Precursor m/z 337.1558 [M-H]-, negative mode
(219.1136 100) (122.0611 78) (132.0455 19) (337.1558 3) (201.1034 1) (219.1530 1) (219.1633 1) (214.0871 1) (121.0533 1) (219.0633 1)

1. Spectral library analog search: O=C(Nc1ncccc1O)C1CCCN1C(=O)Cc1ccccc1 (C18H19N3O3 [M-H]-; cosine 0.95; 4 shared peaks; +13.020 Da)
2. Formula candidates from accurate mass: C20H22N2O3 (+0.1 ppm), C8H22F4N8S (+1.9 ppm), C17H23FN2O4 (-3.3 ppm); 22 CHNOPSFCl formulas within 5 ppm
3. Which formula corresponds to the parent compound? C20H22N2O3
4. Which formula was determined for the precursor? C20H21N2O3-
5. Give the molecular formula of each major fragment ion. 219.1136 C12H15N2O2-; 132.0455 C8H6NO-; 122.0611 C7H8NO-
6. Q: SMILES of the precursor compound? Cc1ccc(NC(=O)C2CCCN2C(=O)Cc2ccccc2)c(O)c1
7. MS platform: Orbitrap ID-X
8. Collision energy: NCE 20/30/60 merged
